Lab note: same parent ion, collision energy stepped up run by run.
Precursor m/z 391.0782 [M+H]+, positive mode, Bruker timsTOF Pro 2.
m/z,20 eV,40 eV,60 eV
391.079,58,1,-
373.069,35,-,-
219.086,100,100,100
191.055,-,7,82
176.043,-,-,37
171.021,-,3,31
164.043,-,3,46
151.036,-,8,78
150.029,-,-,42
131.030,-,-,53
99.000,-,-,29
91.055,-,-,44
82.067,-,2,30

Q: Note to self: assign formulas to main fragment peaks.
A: 373.069 C15H13ClF3N4O2+; 191.055 C6H6F3N4+; 176.043 C6H5F3N3+; 171.021 C8H8ClO2+; 164.043 C5H5F3N3+; 82.067 C5H8N+
Q: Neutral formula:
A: C15H14ClF3N4O3
Q: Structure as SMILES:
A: FC(F)(F)c1nnc2n1CCN(CCOc1ccc(C(=O)O)cc1Cl)C2
